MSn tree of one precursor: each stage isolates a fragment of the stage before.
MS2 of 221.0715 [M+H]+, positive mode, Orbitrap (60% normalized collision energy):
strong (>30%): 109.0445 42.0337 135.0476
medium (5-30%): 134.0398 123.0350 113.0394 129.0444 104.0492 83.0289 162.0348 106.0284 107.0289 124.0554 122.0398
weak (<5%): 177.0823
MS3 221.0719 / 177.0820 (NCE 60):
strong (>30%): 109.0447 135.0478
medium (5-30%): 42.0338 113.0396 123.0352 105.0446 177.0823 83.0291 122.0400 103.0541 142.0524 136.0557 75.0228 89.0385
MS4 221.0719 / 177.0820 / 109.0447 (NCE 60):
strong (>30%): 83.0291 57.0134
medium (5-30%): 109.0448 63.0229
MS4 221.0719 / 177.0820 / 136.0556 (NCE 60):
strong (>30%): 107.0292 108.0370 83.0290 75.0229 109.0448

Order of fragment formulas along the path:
C11H10FN2O2+, minus CO2 gives C10H10FN2+, minus C2H3N gives C8H7FN+
State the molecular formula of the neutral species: C11H9FN2O2. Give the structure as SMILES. Cc1nn(-c2ccc(F)cc2)cc1C(=O)O.
